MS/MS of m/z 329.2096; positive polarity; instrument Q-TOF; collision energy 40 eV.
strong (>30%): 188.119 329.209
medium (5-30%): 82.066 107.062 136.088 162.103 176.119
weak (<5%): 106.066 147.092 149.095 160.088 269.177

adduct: [M+H]+
formula: C17H24N6O
smiles: COCc1nc(C)cc(N2CCC(c3nncn3C3CC3)CC2)n1
name: 4-[4-(4-cyclopropyl-4H-1,2,4-triazol-3-yl)piperidin-1-yl]-2-(methoxymethyl)-6-methylpyrimidine
